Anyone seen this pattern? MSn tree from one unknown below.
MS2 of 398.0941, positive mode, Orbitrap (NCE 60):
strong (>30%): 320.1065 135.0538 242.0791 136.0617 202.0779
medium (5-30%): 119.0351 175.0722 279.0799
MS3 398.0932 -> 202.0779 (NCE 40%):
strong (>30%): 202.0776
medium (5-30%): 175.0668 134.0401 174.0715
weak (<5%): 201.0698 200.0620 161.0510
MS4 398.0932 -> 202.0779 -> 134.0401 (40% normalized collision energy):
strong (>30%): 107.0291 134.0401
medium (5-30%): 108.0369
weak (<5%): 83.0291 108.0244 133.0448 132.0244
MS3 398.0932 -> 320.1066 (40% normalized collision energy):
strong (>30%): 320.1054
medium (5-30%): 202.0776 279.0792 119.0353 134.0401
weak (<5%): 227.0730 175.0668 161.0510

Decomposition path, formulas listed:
C18H14ClFN7O+ -(C7H5ClN4O)-> C11H9FN3+ -(C3H4N2)-> C8H5FN+
C18H14ClFN7O+ -(C2H3ClO)-> C16H11FN7+
What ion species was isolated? [M+H]+
Which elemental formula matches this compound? C18H13ClFN7O
Name: TM-N1324
Assigned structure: Cc1nn(-c2ncnc3nc[nH]c23)c2c1C(c1ccc(F)cc1Cl)CC(=O)N2
